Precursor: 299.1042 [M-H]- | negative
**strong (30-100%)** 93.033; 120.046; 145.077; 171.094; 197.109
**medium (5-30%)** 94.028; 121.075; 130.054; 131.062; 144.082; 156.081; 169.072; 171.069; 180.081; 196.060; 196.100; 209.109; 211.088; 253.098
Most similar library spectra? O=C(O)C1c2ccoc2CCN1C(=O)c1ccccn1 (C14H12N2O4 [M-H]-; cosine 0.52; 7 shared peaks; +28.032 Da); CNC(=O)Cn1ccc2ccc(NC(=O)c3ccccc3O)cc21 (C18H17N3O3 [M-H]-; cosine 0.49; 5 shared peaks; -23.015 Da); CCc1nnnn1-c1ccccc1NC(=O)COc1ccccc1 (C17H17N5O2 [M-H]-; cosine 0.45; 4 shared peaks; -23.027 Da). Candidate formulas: C8H18ClFN6O3 (+0.6 ppm), C11H19F3N2O2S (-1.5 ppm), C16H16N2O4 (+1.6 ppm), C17H12N6 (-2.9 ppm), C16H19ClF2O (+7.4 ppm); 43 CHNOPSFCl formulas within 10 ppm. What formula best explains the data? C16H16N2O4. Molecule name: 5-(4,5-dimethylpyridine-2-carbonyl)-4H,5H,6H,7H-furo[3,2-c]pyridine-4-carboxylic acid. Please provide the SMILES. Cc1cnc(C(=O)N2CCc3occc3C2C(=O)O)cc1C. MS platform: Bruker timsTOF Pro 2. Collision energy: 60 eV. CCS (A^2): 173.4.
